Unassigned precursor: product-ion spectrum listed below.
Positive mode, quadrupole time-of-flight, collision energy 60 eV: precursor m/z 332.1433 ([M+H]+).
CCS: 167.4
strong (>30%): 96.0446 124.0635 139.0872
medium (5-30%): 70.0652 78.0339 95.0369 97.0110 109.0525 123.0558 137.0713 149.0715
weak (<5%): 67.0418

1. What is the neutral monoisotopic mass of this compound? 331.1354
2. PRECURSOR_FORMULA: C17H22N3O2S+
3. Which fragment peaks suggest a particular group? 70.0652 = pyrrolinium (proline/pyrrolidine immonium)
4. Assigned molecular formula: C17H21N3O2S
5. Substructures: amide; aniline nitrogen; pyridine; pyrrolidine; thiophene
6. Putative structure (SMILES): CN(C)c1ncccc1OC1CCN(C(=O)Cc2cccs2)C1
7. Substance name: 1-(3-{[2-(dimethylamino)pyridin-3-yl]oxy}pyrrolidin-1-yl)-2-(thiophen-2-yl)ethan-1-one
